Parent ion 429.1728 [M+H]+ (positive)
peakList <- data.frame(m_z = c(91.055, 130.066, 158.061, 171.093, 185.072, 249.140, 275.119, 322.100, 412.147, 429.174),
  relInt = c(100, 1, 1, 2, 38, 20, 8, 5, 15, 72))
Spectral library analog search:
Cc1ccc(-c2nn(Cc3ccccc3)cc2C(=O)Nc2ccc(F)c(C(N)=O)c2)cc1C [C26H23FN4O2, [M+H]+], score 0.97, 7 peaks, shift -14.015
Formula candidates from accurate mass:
C25H21FN4O2 (+1.6 ppm), C17H22F6N4O2 (+1.9 ppm), C18H34Cl2N2O3S (-2.8 ppm); 180 CHNOPSFCl formulas within 10 ppm
Empirical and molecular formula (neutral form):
C25H21FN4O2
Major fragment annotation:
412.147 C25H19FN3O2+, 322.100 C18H13FN3O2+
Q: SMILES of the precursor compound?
c1cc(-c2nn(Cc3ccccc3)cc2C(=O)Nc2ccc(F)c(C(N)=O)c2)ccc1C
Instrument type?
Bruker timsTOF Pro 2
CE:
stepped 20/40/60 eV
CCS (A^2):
198.1
